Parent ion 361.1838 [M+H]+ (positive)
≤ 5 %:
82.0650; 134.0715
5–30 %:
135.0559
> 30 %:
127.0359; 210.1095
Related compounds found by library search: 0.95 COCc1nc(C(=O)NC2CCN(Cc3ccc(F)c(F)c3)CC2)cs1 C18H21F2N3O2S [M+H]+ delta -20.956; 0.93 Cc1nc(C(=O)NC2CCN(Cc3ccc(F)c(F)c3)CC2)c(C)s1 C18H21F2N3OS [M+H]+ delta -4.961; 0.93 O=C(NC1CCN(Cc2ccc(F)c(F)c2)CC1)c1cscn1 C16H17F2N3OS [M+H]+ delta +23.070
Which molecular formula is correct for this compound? C19H22F2N4O
Precursor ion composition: C19H23F2N4O+
Propose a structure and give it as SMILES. c1(F)cc(CN2CCC(NC(=O)c3cc(C4CC4)[nH]n3)CC2)ccc1F
Instrument: Bruker timsTOF Pro 2
Collision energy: 40 eV
CCS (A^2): 188.5
